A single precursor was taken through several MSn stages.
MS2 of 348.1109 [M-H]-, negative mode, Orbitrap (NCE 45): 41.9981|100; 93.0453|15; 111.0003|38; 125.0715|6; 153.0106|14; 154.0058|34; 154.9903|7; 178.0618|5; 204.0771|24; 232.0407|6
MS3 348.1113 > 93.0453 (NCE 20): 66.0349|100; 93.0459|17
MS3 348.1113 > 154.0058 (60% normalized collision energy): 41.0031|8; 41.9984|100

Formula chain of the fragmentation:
C17H19ClN3O3- -(C12H14ClNO3)-> C5H5N2-
C17H19ClN3O3- -(C10H14N2O2)-> C7H5ClNO-
Q: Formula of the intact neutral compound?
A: C17H20ClN3O3
Q: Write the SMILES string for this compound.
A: COCCn1cc(C2OCCC2NC(=O)c2ccc(Cl)cc2)cn1
